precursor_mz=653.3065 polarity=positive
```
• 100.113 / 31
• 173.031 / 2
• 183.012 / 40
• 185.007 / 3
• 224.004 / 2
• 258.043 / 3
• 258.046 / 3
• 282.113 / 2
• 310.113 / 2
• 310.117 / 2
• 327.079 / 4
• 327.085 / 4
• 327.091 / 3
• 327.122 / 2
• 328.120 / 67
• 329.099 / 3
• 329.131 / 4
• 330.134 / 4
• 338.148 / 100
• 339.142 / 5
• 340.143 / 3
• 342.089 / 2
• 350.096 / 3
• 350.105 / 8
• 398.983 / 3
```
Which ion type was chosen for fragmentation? [2M+Na]+. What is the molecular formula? C17H21N3O3. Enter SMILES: CC(C)Oc1cccc(CNC(=O)Nc2ccc(=O)n(C)c2)c1. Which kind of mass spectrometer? Bruker timsTOF Pro 2. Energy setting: 40 eV. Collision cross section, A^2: 244.4.
